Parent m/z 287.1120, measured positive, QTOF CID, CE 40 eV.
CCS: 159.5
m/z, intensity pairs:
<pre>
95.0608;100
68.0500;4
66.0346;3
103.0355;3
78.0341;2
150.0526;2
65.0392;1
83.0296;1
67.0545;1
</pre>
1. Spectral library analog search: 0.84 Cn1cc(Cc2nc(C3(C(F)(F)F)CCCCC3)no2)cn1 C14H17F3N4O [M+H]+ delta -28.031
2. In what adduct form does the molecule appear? [M+H]+
3. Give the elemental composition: C12H13F3N4O
4. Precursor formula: C12H14F3N4O+
5. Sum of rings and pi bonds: 7
6. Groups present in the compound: pyrazole, trifluoromethyl
7. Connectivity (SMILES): C(F)(F)(F)C1(c2noc(Cn3ccc(C)n3)n2)CCC1
